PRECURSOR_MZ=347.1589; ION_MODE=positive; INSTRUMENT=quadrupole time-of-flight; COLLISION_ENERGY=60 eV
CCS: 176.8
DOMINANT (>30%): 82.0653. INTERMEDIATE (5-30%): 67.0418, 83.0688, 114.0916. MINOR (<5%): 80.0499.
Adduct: [M+H]+
Formula: C16H21F3N2O3
Smiles: N1(C)CC(OC)CC1C(=O)NCCOc1cccc(C(F)(F)F)c1
